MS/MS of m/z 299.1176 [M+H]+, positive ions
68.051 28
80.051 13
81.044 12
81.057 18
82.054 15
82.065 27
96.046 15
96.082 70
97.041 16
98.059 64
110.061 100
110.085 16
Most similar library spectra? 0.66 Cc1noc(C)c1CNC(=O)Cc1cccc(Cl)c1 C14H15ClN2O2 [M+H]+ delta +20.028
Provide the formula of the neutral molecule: C12H18N4O3S
Fragmentation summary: 110.085 C6H10N2+; 110.061 C6H8NO+; 98.059 C5H8NO+; 96.082 C6H10N+; 82.065 C5H8N+; 82.054 C4H6N2+; 81.057 C5H7N+; 68.051 C4H6N+
Compute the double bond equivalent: 6
Structure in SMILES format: CN1CC2C(CCCN2S(=O)(=O)c2ccnn2C)C1=O
MS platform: Bruker timsTOF Pro 2
Which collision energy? 60 eV
Collision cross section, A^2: 165.4
